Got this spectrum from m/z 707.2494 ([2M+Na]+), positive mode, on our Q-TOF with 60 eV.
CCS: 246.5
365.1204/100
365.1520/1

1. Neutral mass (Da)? 342.1304
2. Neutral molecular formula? C15H17F3N4O2
